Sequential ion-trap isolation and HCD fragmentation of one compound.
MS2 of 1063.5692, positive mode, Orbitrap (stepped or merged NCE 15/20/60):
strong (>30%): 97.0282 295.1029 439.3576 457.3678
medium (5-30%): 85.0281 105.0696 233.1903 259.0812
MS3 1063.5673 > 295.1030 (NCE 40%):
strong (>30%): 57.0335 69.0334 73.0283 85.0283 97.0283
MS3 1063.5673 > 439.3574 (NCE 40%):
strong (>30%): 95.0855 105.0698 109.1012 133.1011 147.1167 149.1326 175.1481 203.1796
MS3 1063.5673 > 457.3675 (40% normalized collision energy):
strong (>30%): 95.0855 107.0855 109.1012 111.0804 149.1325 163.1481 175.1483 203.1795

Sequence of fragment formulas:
C52H87O22+ -(C41H68O13)-> C11H19O9+
C52H87O22+ -(C22H40O20)-> C30H47O2+
C52H87O22+ -(C22H38O19)-> C30H49O3+
1. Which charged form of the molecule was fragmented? [M+H]+
2. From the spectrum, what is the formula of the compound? C52H86O22
3. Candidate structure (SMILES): OC1C(OC2C(OC3COC(OC4CCC5(C)C(CCC6(C)C5CCC57OCC8(CCC(C)(C)CC85)C(O)CC67C)C4(C)CO)C(OC4OC(CO)C(O)C(O)C4O)C3O)OC(CO)C(O)C2O)OCC(O)C1O
4. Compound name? desglucoanagalloside B
5. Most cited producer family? Primulaceae
